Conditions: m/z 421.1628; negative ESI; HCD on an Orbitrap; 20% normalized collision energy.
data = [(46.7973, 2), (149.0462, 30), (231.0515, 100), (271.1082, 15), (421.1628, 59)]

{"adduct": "[M-H]-", "formula": "C21H22N6O4", "fragments": "271.1082 C15H15N2O3-, 231.0515 C10H7N4O3-, 149.0462 C6H5N4O-", "smiles": "N(C(=O)CCC(=O)N1CCN(c2ccc(C)cc2)C(=O)C1)c1ccc2[nH]c(=O)[nH]c2n1"}
